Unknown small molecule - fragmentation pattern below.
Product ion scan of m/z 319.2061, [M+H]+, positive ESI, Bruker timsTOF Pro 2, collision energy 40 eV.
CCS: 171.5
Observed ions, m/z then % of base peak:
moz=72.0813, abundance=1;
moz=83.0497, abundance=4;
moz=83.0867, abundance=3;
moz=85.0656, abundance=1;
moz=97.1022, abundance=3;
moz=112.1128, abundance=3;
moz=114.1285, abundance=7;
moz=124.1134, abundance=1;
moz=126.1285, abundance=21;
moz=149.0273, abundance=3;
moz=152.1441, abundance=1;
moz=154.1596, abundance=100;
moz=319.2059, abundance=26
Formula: C15H30N2O3S
Rdbe: 2
Groups: tertiary amine, sulfonamide, piperidine
Smiles: CC1CC(C)CN(CC(C)NS(=O)(=O)CC2CCOC2)C1
